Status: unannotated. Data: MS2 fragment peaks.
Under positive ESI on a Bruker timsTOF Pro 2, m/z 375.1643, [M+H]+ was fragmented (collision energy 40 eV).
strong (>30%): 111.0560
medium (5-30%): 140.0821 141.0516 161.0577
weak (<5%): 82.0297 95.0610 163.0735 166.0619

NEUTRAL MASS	374.1566
PRECURSOR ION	C16H22F3N4O3+
FRAGMENTS	161.0577 C8H8F3+, 141.0516 C5H8F3O+, 140.0821 C6H10N3O+
FORMULA	C16H21F3N4O3
RDBE	7
GROUPS	methoxy, urea, trifluoromethyl
SMILES	C(F)(F)(F)C1(OC)CC2CC1CC2NC(=O)N1CC(c2nc(C)no2)C1
